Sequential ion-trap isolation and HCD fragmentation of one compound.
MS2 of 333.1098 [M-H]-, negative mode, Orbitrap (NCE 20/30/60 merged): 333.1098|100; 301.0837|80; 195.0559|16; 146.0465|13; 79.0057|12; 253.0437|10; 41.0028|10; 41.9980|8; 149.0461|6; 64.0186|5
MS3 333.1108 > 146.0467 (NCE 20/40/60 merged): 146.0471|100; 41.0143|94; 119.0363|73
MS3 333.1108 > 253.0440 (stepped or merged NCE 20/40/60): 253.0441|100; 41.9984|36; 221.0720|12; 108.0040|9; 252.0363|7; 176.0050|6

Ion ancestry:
C17H13N6O2- -(C11H9NO2)-> C6H4N5-
{"formula": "C17H14N6O2", "smiles": "COc1ccc2nnc(CNC(=O)c3ccc4ncccc4c3)n2n1"}
